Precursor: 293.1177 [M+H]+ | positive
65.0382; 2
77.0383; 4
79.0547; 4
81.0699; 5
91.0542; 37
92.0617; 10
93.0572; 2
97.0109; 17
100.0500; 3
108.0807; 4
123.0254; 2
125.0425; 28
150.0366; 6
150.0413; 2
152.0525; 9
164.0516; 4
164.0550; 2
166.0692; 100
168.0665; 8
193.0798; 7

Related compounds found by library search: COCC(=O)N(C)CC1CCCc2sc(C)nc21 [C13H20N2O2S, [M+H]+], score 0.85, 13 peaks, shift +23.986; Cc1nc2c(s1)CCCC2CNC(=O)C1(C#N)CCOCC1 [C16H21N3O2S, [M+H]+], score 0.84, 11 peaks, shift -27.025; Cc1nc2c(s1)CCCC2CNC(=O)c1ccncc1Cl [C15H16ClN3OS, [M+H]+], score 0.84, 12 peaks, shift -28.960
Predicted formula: C12H16N6OS
Top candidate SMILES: Cc1nc2c(s1)CCCC2CNC(=O)Cn1cnnn1
MS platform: Bruker timsTOF Pro 2
Collision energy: 20/40/60 eV combined
CCS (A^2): 161.1
